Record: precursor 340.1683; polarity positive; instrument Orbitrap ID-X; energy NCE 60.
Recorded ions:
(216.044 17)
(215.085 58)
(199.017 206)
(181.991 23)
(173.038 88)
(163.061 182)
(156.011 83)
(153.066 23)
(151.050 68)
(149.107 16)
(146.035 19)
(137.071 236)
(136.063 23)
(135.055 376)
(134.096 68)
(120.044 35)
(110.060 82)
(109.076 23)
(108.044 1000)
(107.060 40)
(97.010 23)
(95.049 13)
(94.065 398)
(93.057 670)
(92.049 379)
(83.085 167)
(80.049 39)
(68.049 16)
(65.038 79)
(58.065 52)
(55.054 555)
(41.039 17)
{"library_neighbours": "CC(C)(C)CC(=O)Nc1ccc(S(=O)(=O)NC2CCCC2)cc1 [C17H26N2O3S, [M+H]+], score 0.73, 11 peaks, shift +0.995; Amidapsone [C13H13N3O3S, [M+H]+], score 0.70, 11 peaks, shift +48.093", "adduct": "[M+H]+", "neutral_mass": "339.1617", "formula": "C16H25N3O3S", "fragments": "199.017 C7H7N2O3S+, 137.071 C7H9N2O+, 135.055 C7H7N2O+, 108.044 C6H6NO+, 94.065 C6H8N+, 93.057 C6H7N+, 92.049 C6H6N+, 55.054 C4H7+", "rdbe": "6", "groups": "sulfonamide; urea; benzene ring", "smiles": "C(=O)(Nc1ccc(S(=O)(=O)NC(C)C)cc1)NC1CCCCC1"}
